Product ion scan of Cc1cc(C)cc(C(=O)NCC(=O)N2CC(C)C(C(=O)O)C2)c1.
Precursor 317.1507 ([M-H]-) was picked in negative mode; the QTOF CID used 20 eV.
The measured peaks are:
128.0715 16 C6H10NO2-
188.0715 12 C11H10NO2-
205.0982 44 C11H13N2O2-
273.1605 66 C16H21N2O2-
317.1505 100 C17H21N2O4-
